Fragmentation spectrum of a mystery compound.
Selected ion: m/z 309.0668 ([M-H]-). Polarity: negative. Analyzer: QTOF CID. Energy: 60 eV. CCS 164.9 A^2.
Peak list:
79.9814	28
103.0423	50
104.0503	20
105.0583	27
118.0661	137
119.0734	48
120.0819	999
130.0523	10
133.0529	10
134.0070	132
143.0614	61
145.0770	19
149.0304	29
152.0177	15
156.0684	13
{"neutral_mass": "310.0736", "precursor_ion": "C12H13N4O4S-", "fragments": "134.0070 C7H4NS-, 120.0819 C8H10N-, 118.0661 C8H8N-", "formula": "C12H14N4O4S", "rdbe": "8", "groups": "carboxylic acid; aniline nitrogen; sulfonamide; benzene ring", "smiles": "CCc1ccc(NS(=O)(=O)c2cnnn2C)c(C(=O)O)c1"}
